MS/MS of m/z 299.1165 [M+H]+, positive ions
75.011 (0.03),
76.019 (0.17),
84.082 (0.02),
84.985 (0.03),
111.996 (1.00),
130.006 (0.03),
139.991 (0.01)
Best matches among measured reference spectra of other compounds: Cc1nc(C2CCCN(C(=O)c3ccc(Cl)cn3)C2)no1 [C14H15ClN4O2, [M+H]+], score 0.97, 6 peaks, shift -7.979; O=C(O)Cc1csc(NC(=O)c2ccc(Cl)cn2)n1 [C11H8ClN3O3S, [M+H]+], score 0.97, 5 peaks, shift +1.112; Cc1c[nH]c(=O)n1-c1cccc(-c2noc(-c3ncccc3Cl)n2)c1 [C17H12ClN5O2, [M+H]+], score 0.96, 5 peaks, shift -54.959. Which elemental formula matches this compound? C14H19ClN2O3. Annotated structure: COCC1CN(C(=O)c2ccc(Cl)cn2)CC(C)(C)O1. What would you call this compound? 4-(5-chloropyridine-2-carbonyl)-6-(methoxymethyl)-2,2-dimethylmorpholine. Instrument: Bruker timsTOF Pro 2. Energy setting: 60 eV. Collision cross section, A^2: 166.1.
